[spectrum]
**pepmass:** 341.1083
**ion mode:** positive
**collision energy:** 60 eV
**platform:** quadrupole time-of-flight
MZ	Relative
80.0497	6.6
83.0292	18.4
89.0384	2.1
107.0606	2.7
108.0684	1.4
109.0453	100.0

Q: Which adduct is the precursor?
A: [M+H]+
Q: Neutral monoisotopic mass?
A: 340.1005
Q: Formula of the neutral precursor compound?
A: C14H17FN4O3S
Q: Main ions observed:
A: 109.0453 C7H6F+; 80.0497 C5H6N+
Q: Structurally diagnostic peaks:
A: 109.0453 = fluorobenzyl
Q: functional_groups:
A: methoxy; sulfonamide; benzene ring; pyrrolidine; aryl fluoride
Q: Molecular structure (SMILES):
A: COC1CN(S(=O)(=O)Cc2ccccc2F)CC1c1c[nH]nn1
